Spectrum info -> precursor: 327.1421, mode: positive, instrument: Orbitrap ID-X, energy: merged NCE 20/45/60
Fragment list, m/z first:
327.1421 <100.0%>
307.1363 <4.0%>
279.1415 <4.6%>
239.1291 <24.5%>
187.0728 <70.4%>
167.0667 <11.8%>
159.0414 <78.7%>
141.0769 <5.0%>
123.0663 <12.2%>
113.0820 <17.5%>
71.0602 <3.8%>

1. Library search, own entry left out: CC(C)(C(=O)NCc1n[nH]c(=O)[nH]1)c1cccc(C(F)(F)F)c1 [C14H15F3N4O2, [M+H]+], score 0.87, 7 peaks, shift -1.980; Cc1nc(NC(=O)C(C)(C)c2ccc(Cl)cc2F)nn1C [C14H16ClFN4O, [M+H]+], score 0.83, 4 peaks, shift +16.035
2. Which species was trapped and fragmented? [M+H]+
3. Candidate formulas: C14H28Cl2N2S (-0.6 ppm), C18H16F2N4 (+1.6 ppm), C15H17F3N4O (-1.9 ppm), C11H23ClN4O5 (-2.7 ppm); 24 CHNOPSFCl formulas within 5 ppm
4. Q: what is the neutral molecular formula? C15H17F3N4O
5. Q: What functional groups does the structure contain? amide; benzene ring; trifluoromethyl
6. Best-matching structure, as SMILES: Cc1nc(NC(=O)C(C)(C)c2cccc(C(F)(F)F)c2)nn1C
7. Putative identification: N-(1,5-dimethyl-1H-1,2,4-triazol-3-yl)-2-methyl-2-[3-(trifluoromethyl)phenyl]propanamide
